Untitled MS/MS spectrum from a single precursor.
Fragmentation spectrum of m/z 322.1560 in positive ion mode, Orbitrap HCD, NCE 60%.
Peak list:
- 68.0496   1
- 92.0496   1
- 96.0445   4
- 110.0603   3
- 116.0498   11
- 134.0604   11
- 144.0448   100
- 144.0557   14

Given [M+H]+, one obtains M = 322.1560 - 1.0073 = 321.1487 Da.
Candidate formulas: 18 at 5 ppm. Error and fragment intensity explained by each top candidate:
C16H20FN3O3 -0.5 ppm, 100%
C17H24NO3P -2.0 ppm, 90%
C19H19N3O2 +3.1 ppm, 100%
Tied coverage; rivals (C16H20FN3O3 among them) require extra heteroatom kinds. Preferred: C19H19N3O2, +3.1 ppm, RDBE 12.
Working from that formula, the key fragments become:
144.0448 C9H6NO+, loss of C10H14N2O
134.0604 C8H8NO+, loss of C11H12N2O
116.0498 C8H6N+, loss of C11H14N2O2
96.0445 C5H6NO+, loss of C14H14N2O
Result: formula C19H19N3O2, SMILES Cc1ccc(OC2CCN(C(=O)c3ccc4cc[nH]c4c3)C2)nc1
